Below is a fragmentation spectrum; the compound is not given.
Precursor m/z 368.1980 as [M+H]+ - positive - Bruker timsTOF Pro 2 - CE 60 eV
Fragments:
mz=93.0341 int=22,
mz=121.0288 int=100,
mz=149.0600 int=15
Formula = C21H25N3O3
Smiles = CCOc1ccc(C(=O)N2CCCC(C(=O)Nc3cccc(C)n3)C2)cc1
Name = 1-(4-ethoxybenzoyl)-N-(6-methylpyridin-2-yl)piperidine-3-carboxamide
